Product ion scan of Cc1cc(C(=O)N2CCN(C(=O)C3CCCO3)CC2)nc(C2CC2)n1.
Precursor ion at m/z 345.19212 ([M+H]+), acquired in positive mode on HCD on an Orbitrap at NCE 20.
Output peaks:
345.19226 100 C18H25N4O3+
247.15555 18 C13H19N4O+
71.04889 5 C4H7O+
141.06970 2
